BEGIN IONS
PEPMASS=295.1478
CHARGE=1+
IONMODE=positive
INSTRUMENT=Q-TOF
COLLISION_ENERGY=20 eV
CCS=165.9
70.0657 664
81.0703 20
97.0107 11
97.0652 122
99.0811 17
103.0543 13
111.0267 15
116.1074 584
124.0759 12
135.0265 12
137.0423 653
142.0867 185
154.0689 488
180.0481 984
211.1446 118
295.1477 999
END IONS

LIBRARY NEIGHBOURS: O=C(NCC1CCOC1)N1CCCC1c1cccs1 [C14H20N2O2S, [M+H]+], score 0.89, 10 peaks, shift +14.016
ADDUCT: [M+H]+
NEUTRAL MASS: 294.1402
CANDIDATE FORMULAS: C15H22N2O2S (+1.1 ppm), C13H27O3PS (-4.5 ppm), C13H21F3N2S (+9.4 ppm); 25 CHNOPSFCl formulas within 10 ppm
FORMULA: C15H22N2O2S
FRAGMENTS: 180.0481 C9H10NOS+, 154.0689 C8H12NS+, 137.0423 C8H9S+, 116.1074 C6H14NO+, 70.0657 C4H8N+
DIAGNOSTIC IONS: 70.0657 = pyrrolinium (proline/pyrrolidine immonium)
SMILES: O=C(NCCC1CCCO1)N1CCCC1c1cccs1
